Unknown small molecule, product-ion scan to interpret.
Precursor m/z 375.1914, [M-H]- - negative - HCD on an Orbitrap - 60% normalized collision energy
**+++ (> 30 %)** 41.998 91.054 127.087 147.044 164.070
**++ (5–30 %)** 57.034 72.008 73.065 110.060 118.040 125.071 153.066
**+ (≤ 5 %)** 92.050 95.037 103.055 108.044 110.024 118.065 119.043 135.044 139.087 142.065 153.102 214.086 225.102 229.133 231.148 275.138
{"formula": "C20H28N2O5", "smiles": "CC(C)(C)OC(=O)N1CCC(C(=O)NC(Cc2ccccc2)C(=O)O)CC1"}
